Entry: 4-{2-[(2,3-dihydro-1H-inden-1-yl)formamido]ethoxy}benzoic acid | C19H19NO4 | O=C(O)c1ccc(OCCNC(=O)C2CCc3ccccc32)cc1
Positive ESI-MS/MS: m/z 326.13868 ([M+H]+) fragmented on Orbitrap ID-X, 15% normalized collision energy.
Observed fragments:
high, 30-100%: 117.06992 [C9H9+] 121.02848 [C7H5O2+] 164.07074 [C9H10NO2+] 182.08131 [C9H12NO3+] 188.10712 [C12H14NO+] 326.13895 [C19H20NO4+]
low, 0-5%: 44.04958 [C2H6N+] 308.12820 [C19H18NO3+]
